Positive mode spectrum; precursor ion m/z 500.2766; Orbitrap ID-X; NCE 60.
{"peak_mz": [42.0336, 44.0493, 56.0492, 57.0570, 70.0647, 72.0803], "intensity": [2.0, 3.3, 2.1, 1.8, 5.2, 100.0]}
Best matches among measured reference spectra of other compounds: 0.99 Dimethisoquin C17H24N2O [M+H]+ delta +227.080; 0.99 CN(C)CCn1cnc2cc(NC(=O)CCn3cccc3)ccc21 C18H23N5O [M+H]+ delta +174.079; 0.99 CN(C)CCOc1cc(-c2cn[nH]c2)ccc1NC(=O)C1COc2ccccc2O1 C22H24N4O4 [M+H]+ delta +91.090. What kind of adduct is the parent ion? [M+H]+. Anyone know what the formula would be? C28H33N7O2. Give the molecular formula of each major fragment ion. 72.0803 C4H10N+; 70.0647 C4H8N+; 44.0493 C2H6N+. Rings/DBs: 16. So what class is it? Organoheterocyclic compounds > Indoles and derivatives > N-alkylindoles. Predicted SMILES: C=CC(=O)Nc1cc(Nc2nccc(-c3cn(C)c4ccccc34)n2)c(OC)cc1N(C)CCN(C)C. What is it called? osimertinib.
